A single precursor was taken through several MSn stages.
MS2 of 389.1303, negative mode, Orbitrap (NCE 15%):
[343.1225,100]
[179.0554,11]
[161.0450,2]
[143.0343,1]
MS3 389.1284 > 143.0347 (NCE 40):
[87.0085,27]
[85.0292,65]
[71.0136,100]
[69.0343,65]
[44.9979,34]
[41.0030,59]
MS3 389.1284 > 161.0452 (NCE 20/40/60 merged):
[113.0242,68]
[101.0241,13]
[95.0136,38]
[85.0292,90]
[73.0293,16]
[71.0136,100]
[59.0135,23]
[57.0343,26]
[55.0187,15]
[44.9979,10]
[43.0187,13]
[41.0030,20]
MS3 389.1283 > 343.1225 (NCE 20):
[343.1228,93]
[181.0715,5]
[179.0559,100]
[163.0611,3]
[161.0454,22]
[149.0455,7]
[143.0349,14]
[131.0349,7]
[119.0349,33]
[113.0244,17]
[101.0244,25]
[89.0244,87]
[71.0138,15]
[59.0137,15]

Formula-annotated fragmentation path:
C13H25O13- -(C7H18O9)-> C6H7O4-
C13H25O13- -(C7H16O8)-> C6H9O5-
C13H25O13- -(CH2O2)-> C12H23O11-
ADDUCT: [M+HCOO]-
FORMULA: C12H24O11
CLASS: Fatty Acyls / Fatty acyl glycosides
SMILES: OCC(O)C(O)C(OC1OC(CO)C(O)C(O)C1O)C(O)CO
